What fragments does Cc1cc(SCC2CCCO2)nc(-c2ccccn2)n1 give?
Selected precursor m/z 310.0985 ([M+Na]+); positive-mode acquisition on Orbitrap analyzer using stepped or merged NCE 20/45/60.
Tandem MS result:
Mass = 61.0103; 63.9974; 79.0208; 107.0124; 163.0384; 164.0417; 310.0984
rel. int. = 4; 6; 29; 5; 13; 3; 100
label = -; -; -; -; -; C8H8N2S+; -
